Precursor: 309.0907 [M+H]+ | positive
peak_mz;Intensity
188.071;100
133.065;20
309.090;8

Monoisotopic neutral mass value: 308.0831. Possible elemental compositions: C9H19F2O7P (-0.7 ppm), C14H16N2O4S (+1.1 ppm), C12H18F2N2OS2 (+1.8 ppm), C12H21O5PS (-4.2 ppm), C10H9F5N6 (+8.2 ppm); 64 CHNOPSFCl formulas within 10 ppm. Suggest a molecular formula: C14H16N2O4S. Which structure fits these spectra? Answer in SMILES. COc1cccc(-c2cnc(CN3CCCS3(=O)=O)o2)c1. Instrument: Bruker timsTOF Pro 2. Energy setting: 20 eV. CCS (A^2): 171.9.
